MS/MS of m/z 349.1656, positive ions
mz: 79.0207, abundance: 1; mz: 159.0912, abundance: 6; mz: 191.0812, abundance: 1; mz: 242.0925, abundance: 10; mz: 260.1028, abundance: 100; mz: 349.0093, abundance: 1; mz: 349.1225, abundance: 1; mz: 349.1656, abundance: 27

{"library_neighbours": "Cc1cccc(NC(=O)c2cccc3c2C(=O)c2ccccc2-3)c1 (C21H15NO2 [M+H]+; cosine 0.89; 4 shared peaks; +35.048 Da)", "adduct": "[M+H]+", "formula": "C20H20N4O2", "smiles": "Cc1ccc(NC(=O)c2cc(C(=O)Nc3ccc(C)cc3)n(C)n2)cc1", "instrument": "Orbitrap ID-X", "collision_energy": "NCE 20"}
